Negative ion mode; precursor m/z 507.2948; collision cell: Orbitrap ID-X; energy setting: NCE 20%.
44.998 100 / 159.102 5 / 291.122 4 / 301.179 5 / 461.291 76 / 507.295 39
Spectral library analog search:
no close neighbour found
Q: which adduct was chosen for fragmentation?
[M+HCOO]-
Possible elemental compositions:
C16H35F5N10 (-0.1 ppm), C18H41F3N6O2S (+0.5 ppm), C23H38N6O4 (+2.5 ppm), C25H44F2O3S (-2.9 ppm), C27H42O6 (-3.3 ppm); 34 CHNOPSFCl formulas within 5 ppm
Top-ranked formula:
C27H42O6
Major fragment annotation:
301.179 C19H25O3-, 159.102 C8H15O3-
Compound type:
Steroids and steroid derivatives
Predicted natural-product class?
Terpenoids > Steroids > Ecdysteroids
Substructures:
ketone, alcohol, steroid-type tetracycle
Identity:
Podecdysone B
Resolved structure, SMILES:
CC(C)(O)CCC(O)C(C)(O)C1CC=C2C3=C(CCC21C)C1(C)CC(O)C(O)CC1C(=O)C3
Organisms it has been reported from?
Niedenzuella multiglandulosa
